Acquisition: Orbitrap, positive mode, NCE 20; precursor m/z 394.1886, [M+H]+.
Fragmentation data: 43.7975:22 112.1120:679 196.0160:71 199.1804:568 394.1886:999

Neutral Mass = 393.1819
Formula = C20H28ClN3O3
Smiles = O=C(NCC(=O)N1CCC(CCN2CCOCC2)CC1)c1cccc(Cl)c1
